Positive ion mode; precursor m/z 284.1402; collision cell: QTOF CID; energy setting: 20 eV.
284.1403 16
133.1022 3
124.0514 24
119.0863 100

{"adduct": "[M+H]+", "formula": "C16H17N3O2", "smiles": "Cc1ccccc1C(C)Cc1nc(-c2ncoc2C)no1"}
